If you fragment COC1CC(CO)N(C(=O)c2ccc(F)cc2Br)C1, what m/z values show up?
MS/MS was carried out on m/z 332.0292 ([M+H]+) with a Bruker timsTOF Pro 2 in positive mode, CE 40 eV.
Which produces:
mz: [200.9353, 172.9401, 82.0661]
intensity: [1.00, 0.15, 0.03]
CCS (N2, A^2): 159.4
